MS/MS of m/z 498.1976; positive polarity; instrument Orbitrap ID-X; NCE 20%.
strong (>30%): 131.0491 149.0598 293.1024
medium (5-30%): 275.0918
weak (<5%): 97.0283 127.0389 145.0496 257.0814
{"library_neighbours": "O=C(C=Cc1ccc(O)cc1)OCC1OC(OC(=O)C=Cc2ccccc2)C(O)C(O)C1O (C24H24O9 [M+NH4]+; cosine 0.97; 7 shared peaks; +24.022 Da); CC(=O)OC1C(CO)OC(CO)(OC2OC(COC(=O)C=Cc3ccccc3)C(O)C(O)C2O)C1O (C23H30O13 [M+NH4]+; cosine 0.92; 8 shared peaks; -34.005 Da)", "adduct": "[M+NH4]+", "neutral_mass": "480.1632", "formula": "C23H28O11", "fragments": "293.1024 C15H17O6+, 149.0598 C9H9O2+, 131.0491 C9H7O+", "class": "Lipids and lipid-like molecules > Fatty Acyls > Fatty acyl glycosides", "smiles": "COC(=O)C1=CC(O)C(O)C(OC2OC(COC(=O)C=Cc3ccccc3)C(O)C(O)C2O)C1"}
